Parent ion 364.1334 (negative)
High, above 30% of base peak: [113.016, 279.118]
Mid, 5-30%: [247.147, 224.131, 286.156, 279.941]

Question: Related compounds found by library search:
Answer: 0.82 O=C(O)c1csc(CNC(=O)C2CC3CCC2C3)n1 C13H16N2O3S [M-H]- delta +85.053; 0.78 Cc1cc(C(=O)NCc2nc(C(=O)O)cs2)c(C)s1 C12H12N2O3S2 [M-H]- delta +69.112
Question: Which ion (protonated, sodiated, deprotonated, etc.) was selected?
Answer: [M-H]-
Question: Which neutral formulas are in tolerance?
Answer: C17H23N3O4S (-0.7 ppm), C12H24ClN7O2S (+1.7 ppm), C17H26ClF2NOS (+4.1 ppm), C8H22F3N9S2 (+4.1 ppm), C14H21F6NO3 (-5.2 ppm); 80 CHNOPSFCl formulas within 10 ppm
Question: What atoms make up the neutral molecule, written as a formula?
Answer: C17H23N3O4S
Question: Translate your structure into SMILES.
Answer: n1c(C(=O)O)csc1CNC(=O)C1CC(=O)N(C2CCCCCC2)C1
Question: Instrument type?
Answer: Bruker timsTOF Pro 2
Question: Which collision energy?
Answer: 40 eV
Question: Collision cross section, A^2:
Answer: 194.4
